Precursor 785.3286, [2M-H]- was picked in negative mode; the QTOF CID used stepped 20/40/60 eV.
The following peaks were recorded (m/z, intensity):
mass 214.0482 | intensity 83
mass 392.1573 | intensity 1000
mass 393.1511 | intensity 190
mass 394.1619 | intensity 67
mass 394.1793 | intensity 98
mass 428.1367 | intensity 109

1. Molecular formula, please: C20H22F3N3O2
2. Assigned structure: CC(NC(=O)NCc1ccc(C(=O)N(C)C)cc1)c1ccc(C(F)(F)F)cc1
